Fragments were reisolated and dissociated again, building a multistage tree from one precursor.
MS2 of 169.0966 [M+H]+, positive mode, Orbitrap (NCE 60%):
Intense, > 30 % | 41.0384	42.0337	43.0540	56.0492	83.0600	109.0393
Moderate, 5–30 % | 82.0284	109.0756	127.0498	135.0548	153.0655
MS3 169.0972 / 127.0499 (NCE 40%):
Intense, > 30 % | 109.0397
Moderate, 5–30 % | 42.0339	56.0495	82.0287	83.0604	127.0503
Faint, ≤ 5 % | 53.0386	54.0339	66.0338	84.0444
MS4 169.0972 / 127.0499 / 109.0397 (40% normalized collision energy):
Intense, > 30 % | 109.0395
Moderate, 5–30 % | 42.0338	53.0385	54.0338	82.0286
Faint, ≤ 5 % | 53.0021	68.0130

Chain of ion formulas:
C8H13N2O2+, minus C3H6 gives C5H7N2O2+, minus H2O gives C5H5N2O+
1. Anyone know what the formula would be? C8H12N2O2
2. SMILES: CC(C)c1nn(C)cc1C(=O)O
